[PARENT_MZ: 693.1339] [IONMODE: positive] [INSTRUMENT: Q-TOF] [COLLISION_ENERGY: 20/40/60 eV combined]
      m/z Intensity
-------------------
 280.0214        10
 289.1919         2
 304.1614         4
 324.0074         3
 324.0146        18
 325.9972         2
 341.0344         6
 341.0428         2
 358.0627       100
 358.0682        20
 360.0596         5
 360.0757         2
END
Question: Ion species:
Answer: [2M+Na]+
Question: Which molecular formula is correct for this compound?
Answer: C15H14FN3O3S
Question: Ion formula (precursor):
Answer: C30H28F2N6NaO6S2+
